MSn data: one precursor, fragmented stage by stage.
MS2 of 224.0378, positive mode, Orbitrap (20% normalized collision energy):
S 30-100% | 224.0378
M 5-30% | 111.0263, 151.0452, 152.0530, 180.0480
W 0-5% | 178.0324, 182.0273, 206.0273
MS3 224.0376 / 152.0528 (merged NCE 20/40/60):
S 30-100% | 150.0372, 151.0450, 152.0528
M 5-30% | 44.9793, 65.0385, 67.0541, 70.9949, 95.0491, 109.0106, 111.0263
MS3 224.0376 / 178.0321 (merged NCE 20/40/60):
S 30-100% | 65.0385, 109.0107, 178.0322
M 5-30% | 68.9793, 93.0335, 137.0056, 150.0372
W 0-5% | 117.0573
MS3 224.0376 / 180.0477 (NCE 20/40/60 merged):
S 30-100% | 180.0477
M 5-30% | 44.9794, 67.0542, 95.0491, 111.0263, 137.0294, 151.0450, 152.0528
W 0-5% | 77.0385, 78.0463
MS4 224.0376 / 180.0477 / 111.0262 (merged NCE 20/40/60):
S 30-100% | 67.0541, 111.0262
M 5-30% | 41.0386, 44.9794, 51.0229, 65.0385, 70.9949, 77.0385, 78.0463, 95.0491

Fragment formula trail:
C10H10NO3S+, minus C2O3 gives C8H10NS+
C10H10NO3S+, minus CH2O2 gives C9H8NOS+
C10H10NO3S+, minus CO2 gives C9H10NOS+
{"adduct": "[M+H]+", "formula": "C10H9NO3S", "smiles": "Cc1nc(-c2cc(C(=O)O)oc2C)cs1"}
